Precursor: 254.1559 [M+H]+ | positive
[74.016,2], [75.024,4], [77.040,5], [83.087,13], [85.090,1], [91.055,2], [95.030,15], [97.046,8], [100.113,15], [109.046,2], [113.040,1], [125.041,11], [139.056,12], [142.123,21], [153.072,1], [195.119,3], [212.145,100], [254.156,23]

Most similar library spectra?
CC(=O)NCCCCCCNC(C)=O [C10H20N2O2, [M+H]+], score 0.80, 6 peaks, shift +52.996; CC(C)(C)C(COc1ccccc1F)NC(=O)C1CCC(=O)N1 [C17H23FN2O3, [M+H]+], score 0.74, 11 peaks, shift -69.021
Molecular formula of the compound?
C14H20FNO2
Assigned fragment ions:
212.145 C12H19FNO+, 142.123 C8H16NO+, 139.056 C8H8FO+, 125.041 C7H6FO+, 100.113 C6H14N+, 97.046 C6H6F+, 95.030 C6H4F+, 83.087 C6H11+
Structure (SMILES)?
CC(=O)NC(COc1ccccc1F)C(C)(C)C
Q: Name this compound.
N-[1-(2-fluorophenoxy)-3,3-dimethylbutan-2-yl]acetamide
Instrument:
Bruker timsTOF Pro 2
Collision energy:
stepped 20/40/60 eV
Collision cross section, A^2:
159.3
